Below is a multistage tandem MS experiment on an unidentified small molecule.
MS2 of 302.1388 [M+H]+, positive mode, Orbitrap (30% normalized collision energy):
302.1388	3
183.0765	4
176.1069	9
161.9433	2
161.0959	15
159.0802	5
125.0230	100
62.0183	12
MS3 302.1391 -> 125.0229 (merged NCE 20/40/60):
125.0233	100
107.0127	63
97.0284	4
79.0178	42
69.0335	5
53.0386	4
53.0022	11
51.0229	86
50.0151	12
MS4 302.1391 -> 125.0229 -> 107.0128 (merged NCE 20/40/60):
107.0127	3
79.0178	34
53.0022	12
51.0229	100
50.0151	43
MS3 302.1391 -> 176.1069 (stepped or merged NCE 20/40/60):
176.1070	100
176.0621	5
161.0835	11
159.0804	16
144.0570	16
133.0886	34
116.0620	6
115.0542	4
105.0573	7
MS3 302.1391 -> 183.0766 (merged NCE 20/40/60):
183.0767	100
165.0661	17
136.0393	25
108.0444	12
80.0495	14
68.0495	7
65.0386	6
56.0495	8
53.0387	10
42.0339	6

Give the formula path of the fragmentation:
C17H20NO4+ -(C11H15NO)-> C6H5O3+ -(H2O)-> C6H3O2+
C17H20NO4+ -(C6H6O3)-> C11H14NO+
{"formula": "C17H19NO4", "smiles": "COc1cccc(C2CCCN2Cc2cc(C(=O)O)co2)c1"}
